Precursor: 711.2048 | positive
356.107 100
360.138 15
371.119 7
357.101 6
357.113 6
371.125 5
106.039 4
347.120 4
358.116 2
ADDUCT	[2M+H]+
FORMULA	C18H17N3O3S
SMILES	O=C(c1ccccc1)N1CCC(Cn2c(-c3cccs3)noc2=O)C1
NAME	4-[(1-benzoylpyrrolidin-3-yl)methyl]-3-(thiophen-2-yl)-4,5-dihydro-1,2,4-oxadiazol-5-one
INSTRUMENT	Bruker timsTOF Pro 2
COLLISION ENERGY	20/40/60 eV combined
CCS	248.2
